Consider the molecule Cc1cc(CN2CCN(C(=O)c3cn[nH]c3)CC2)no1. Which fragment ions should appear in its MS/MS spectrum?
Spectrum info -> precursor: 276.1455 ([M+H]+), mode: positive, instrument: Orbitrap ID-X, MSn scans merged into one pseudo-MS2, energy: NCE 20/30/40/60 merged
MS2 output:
High [over 30%]: 95.0239	99.0916	182.1289
Mid [5 to 30%]: 56.0494	70.0650	138.0662	193.1086	276.1458
Low [up to 5%]: 42.0339	44.0495	84.0681	164.0820	233.1037
